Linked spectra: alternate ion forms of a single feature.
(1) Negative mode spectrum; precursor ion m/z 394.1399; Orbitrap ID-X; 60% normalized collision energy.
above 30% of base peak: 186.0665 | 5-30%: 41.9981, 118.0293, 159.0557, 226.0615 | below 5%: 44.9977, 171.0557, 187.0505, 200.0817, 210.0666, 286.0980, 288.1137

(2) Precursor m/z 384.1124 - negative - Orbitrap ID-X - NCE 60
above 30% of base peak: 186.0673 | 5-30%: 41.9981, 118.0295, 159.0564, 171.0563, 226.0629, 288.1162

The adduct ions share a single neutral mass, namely 349.1417 from 394.1399 as [M+HCOO]-; 349.1430 from 384.1124 as [M+Cl]-.
FORMULA	C20H19N3O3
FRAGMENTS	from the [M+Cl]- precursor, 226.0629 C12H8N3O2-, 186.0673 C10H8N3O-, 171.0563 C10H7N2O-, 41.9981 CNO-
SMILES	COc1ccccc1CCC(=O)Nc1cnc(-c2cccc(O)c2)nc1
